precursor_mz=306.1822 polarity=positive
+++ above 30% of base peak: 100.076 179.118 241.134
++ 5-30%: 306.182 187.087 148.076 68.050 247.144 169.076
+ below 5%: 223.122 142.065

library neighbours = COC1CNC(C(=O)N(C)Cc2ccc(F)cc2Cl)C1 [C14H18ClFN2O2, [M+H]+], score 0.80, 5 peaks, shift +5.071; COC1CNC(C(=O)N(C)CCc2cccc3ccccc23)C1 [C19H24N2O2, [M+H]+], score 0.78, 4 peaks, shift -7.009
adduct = [M+H]+
formula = C16H23N3O3
fragments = 241.134 C15H17N2O+; 179.118 C10H15N2O+; 100.076 C5H10NO+
smiles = N(C)(Cc1ccc(C(=O)NC)cc1)C(=O)C1CC(OC)CN1
instrument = Bruker timsTOF Pro 2
collision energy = 20 eV
ccs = 179.4
